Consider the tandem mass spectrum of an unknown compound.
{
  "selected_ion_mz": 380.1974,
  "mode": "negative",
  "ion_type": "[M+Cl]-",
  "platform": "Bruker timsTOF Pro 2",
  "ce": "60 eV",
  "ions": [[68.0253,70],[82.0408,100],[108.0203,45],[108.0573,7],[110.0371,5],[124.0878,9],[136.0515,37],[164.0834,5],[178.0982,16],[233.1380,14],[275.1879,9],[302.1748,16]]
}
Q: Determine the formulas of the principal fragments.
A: 178.0982 C9H12N3O-; 136.0515 C6H6N3O-; 108.0203 C4H2N3O-; 82.0408 C3H4N3-; 68.0253 C2H2N3-
Q: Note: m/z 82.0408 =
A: C3H4N3-
Q: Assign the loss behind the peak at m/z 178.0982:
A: C8H15ClN4
Q: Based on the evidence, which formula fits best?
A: C17H27N7O
Q: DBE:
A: 8
Q: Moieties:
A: amide; tertiary amine; piperidine; pyrazole
Q: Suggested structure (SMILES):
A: CC(C(=O)Nc1ccnn1C(C)C)N1CCCC(Cn2cncn2)C1
